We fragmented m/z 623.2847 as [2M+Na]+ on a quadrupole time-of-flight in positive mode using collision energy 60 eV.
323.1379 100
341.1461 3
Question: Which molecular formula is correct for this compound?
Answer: C17H20N2O3
Question: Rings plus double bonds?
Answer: 9
